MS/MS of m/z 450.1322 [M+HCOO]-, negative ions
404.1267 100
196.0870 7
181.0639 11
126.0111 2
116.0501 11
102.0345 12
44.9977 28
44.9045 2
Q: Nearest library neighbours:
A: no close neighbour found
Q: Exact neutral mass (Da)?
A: 405.1356
Q: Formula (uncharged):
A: C22H20ClN5O
Q: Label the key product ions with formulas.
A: 404.1267 C22H19ClN5O-, 196.0870 C12H10N3-, 116.0501 C8H6N-, 102.0345 C7H4N-
Q: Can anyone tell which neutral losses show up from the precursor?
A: CH2O2 (formic acid from the adduct) to 404.1267
Q: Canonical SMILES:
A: N#Cc1ccc(Cn2cncc2CN2CCN(c3cccc(Cl)c3)C(=O)C2)cc1
Q: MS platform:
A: Orbitrap ID-X
Q: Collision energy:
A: merged NCE 15/20/60
